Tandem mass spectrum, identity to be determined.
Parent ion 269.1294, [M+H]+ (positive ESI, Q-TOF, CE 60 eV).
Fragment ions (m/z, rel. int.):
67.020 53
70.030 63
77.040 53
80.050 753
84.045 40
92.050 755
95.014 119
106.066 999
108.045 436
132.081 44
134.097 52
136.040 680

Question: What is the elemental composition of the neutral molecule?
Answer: C16H16N2O2
Question: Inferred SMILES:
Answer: Cc1cc(=O)c(C(=O)N2CCCc3ccccc32)c[nH]1
